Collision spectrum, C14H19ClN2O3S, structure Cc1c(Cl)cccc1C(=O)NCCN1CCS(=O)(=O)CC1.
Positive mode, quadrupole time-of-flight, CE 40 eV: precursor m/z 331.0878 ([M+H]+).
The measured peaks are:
89.0393|2.2 [C7H5+]
125.0160|32.3 [C7H6Cl+]
153.0109|100.0 [C8H6ClO+]
162.0590|3.0 [C6H12NO2S+]
196.0530|71.9 [C10H11ClNO+]
